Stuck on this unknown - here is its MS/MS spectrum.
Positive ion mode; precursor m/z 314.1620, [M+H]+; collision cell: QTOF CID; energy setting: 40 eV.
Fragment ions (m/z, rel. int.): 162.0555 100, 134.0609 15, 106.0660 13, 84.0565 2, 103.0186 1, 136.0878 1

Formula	C16H19N5O2
Name	N-methyl-3-[2-(4-methyl-4H-1,2,4-triazol-3-yl)pyrrolidine-1-carbonyl]benzamide
Smiles	CNC(=O)c1cccc(C(=O)N2CCCC2c2nncn2C)c1
